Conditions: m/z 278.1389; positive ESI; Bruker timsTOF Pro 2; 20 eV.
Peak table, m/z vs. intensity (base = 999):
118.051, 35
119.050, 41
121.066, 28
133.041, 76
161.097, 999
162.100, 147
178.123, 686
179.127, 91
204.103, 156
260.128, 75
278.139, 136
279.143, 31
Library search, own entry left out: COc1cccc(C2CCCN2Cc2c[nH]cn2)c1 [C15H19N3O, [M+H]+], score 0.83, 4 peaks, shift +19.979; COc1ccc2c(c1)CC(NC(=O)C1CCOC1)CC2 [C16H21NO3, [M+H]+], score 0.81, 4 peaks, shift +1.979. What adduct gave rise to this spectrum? [M+H]+. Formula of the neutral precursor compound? C15H19NO4. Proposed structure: O=C(O)C(C)C(=O)NCC1(c2ccccc2OC)CC1. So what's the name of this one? 2-({[1-(2-methoxyphenyl)cyclopropyl]methyl}carbamoyl)-2-methylacetic acid.
